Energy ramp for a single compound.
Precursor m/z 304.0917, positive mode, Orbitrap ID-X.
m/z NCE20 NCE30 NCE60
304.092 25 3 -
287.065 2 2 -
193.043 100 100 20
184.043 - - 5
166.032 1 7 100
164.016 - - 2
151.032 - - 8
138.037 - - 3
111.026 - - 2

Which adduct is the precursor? [M+H]+. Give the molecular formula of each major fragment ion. 193.043 C9H9N2OS+. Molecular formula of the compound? C15H14FN3OS. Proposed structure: Cc1sc2nc(CNc3ccc(F)cc3)[nH]c(=O)c2c1C.
